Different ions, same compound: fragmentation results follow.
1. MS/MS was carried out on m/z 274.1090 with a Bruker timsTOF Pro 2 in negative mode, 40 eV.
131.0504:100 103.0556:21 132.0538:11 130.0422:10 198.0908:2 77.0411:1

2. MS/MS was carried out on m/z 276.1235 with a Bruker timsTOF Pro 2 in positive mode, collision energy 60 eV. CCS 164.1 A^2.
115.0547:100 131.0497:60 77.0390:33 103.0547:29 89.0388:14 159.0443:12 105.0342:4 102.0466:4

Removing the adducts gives 275.1163 from 274.1090 as [M-H]-; 275.1162 from 276.1235 as [M+H]+.
FORMULA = C15H17NO4
FRAGMENTS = from the [M+H]+ precursor, 131.0497 C9H7O+; 115.0547 C9H7+; 103.0547 C8H7+; 89.0388 C7H5+; 77.0390 C6H5+
NAME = N-{[3-(hydroxymethyl)oxetan-3-yl]methyl}-2H-chromene-3-carboxamide
SMILES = O=C(NCC1(CO)COC1)C1=Cc2ccccc2OC1
